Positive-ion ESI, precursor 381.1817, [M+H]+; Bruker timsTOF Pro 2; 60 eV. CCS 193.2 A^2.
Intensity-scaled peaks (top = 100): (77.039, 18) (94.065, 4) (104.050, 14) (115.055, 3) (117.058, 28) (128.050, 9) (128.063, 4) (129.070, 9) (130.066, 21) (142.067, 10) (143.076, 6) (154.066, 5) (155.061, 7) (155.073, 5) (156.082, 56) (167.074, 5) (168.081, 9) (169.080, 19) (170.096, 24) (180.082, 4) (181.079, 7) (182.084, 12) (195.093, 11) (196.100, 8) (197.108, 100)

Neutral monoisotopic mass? 380.1736
Molecular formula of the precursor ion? C22H25N2O4+
Can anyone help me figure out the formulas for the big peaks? 197.108 C13H13N2+; 195.093 C13H11N2+; 182.084 C12H10N2+; 104.050 C7H6N+; 77.039 C6H5+
Determine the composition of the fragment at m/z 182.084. C12H10N2+
Precursor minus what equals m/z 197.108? C9H12O4
Substructure-indicative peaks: 77.039 = phenyl
Molecular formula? C22H24N2O4
Double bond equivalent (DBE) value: 12
functional_groups: alcohol; methoxy; benzene ring; pyrazole
Compound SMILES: COc1cc(CO)c(OCc2nn(-c3ccccc3)c3c2CCC3)c(CO)c1
